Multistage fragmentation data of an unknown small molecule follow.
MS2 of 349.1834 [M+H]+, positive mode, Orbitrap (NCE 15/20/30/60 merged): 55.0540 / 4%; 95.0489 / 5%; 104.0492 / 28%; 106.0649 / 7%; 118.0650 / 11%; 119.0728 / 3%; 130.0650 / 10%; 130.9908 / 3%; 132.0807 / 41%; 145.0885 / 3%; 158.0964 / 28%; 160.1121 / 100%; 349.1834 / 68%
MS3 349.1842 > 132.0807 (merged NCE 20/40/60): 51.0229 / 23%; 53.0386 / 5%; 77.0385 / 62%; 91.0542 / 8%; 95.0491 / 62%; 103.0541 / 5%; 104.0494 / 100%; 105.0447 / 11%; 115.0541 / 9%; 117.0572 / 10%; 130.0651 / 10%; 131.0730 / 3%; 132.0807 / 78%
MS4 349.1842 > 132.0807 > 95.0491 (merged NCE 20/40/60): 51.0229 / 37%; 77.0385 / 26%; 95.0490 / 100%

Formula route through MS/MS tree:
C18H23F2N4O+ -(C9H13F2N3O)-> C9H10N+
Question: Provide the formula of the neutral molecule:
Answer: C18H22F2N4O
Question: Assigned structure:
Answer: CN(C(=O)c1ccnn1CC(F)F)C1CCCN(c2ccccc2)C1
